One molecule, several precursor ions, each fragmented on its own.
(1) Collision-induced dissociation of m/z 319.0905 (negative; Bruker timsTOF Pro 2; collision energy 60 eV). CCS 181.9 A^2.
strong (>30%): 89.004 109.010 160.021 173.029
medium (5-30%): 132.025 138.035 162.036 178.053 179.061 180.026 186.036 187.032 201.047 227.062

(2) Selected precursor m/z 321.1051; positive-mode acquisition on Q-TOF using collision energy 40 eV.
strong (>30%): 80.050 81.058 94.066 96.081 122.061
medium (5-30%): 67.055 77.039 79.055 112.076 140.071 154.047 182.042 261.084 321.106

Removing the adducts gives 320.0978 from 319.0905 as [M-H]-; 320.0978 from 321.1051 as [M+H]+.
Formula: C16H14F2N2O3
Fragments: from the [M-H]- precursor, 109.010 C6H2FO-, 89.004 C6HO-
Smiles: CC(C)c1nc(C=Cc2c(F)ccc(O)c2F)ncc1C(=O)O
